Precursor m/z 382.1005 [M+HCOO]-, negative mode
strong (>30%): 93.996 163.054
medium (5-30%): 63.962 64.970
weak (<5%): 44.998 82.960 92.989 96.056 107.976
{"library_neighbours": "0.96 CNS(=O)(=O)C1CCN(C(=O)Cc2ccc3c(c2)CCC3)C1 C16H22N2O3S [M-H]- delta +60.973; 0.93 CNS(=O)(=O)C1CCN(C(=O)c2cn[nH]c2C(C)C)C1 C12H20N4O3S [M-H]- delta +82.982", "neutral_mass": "337.1020", "formula": "C11H17F2N5O3S", "smiles": "C1CC(S(=O)(=O)NC)CN1C(=O)Nc1cnn(C)c1C(F)F", "instrument": "Orbitrap ID-X", "collision_energy": "NCE 60"}
